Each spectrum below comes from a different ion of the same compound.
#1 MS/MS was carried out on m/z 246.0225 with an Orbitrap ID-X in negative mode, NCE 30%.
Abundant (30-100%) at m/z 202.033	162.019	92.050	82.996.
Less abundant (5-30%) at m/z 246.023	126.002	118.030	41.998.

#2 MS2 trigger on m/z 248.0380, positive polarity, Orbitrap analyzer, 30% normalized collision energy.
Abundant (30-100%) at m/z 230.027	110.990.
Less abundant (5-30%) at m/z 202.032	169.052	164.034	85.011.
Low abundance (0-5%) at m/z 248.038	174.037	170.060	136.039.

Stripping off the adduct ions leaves 247.0298 from 246.0225 as [M-H]-, 247.0307 from 248.0380 as [M+H]+.
Q: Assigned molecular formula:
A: C12H9NO3S
Q: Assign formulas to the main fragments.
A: from the [M-H]- precursor, 202.033 C11H8NOS-, 162.019 C8H4NO3-, 126.002 C5H4NOS-, 92.050 C6H6N-, 82.996 C4H3S-
Q: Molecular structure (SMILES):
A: O=C(O)c1cccc(NC(=O)c2cccs2)c1
